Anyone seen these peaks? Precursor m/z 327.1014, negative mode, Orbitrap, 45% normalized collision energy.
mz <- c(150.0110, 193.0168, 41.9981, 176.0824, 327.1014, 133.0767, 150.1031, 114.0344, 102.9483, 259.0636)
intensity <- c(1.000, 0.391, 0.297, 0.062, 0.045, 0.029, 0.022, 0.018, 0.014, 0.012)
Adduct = [M-H]-
Neutral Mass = 328.1091
Candidate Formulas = C13H22ClFO6 (-0.7 ppm), C17H17ClN4O (-1.3 ppm), C10H13F5N6O (+4.8 ppm); 34 CHNOPSFCl formulas within 5 ppm
Formula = C17H17ClN4O
Fragments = 193.0168 C9H6ClN2O-; 176.0824 C9H10N3O-; 150.0110 C8H5ClN-; 41.9981 CNO-
Groups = amide, benzene ring, indole, piperidine, imidazole, aryl chloride
Smiles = O=C(c1cc2cc(Cl)ccc2[nH]1)N1CCCCC1c1ncc[nH]1
